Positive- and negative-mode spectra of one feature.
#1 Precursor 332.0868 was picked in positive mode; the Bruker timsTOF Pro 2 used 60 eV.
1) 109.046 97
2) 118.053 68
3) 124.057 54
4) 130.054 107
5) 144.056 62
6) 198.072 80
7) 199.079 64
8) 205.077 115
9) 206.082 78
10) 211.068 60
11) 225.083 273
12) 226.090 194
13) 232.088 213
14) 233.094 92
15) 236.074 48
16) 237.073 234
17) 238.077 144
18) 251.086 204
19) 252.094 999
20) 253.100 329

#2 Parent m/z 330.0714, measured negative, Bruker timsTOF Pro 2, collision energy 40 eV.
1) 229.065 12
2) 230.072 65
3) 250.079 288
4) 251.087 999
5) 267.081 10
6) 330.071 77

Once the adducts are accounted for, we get 331.0795 from 332.0868 as [M+H]+, 331.0787 from 330.0714 as [M-H]-.
formula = C16H14FN3O2S
fragments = from the [M+H]+ precursor, 252.094 C15H11FN3+; 238.077 C14H9FN3+; 124.057 C7H7FN+; 109.046 C7H6F+
smiles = Cc1cc(Nc2ncnc3ccc(S(C)(=O)=O)cc23)ccc1F
